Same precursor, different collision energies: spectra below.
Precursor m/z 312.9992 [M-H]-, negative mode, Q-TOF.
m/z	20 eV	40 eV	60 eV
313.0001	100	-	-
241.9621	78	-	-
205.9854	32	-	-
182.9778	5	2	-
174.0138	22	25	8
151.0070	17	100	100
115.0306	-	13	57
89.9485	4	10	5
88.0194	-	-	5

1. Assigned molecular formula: C11H11ClN4OS2
2. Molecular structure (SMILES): C(CC(N)=O)Sc1nnc(Nc2ccccc2Cl)s1
